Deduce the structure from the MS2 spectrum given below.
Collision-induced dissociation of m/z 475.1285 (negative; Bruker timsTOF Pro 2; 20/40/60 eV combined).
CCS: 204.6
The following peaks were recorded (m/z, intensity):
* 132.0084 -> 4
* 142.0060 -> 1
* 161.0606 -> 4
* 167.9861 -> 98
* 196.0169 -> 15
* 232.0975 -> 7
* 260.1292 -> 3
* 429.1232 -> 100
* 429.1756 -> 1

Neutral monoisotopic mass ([M+HCOO]-): 475.1285 - 44.9982 = 430.1303 Da
Mass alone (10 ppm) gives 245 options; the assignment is C22H23ClN2O5, error +1.7 ppm, RDBE 12.
Assign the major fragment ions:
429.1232 C22H22ClN2O5-, loss of formic acid from the adduct (CH2O2)
232.0975 C13H14NO3-, loss of C10H10ClNO4
196.0169 C9H7ClNO2-, loss of C14H17NO5
167.9861 C7H3ClNO2-, loss of C16H21NO5
161.0606 C10H9O2-, loss of C13H15ClN2O5
132.0084 C7H2NO2-, loss of C16H22ClNO5
Fragmentation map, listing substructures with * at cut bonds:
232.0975 *C(=O)NCc1cc2c(cc1OCC)CC(C)O2
196.0169 *CCn1c(=O)oc2cc(Cl)ccc21
167.9861 *n1c(=O)oc2cc(Cl)ccc21
132.0084 *c1ccc2c(c1)oc(=O)n2*
So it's CCOc1cc2c(cc1CNC(=O)CCn1c(=O)oc3cc(Cl)ccc31)OC(C)C2, which fits C22H23ClN2O5.
Why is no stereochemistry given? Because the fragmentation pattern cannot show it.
